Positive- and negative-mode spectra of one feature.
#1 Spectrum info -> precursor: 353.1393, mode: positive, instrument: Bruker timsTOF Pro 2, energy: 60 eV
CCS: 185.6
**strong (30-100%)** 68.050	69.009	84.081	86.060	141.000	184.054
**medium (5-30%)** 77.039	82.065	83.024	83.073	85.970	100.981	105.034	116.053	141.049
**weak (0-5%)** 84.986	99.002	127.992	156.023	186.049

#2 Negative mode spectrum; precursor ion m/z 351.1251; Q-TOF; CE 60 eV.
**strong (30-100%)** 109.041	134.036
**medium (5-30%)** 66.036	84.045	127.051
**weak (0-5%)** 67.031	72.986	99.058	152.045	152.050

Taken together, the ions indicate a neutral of 352.1320 from 353.1393 as [M+H]+, 352.1324 from 351.1251 as [M-H]-.
Formula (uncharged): C14H20N6O3S. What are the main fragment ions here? from the [M-H]- precursor, 134.036 C6H4N3O-, 127.051 C5H7N2O2-, 109.041 C5H5N2O-, 84.045 C4H6NO-, 66.036 C4H4N-. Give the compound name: N-(5-butyl-1,3,4-thiadiazol-2-yl)-4-hydroxy-2-(3-methyl-1,2,4-oxadiazol-5-yl)pyrrolidine-1-carboxamide. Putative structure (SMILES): C1(O)CC(c2nc(C)no2)N(C(=O)Nc2nnc(CCCC)s2)C1.
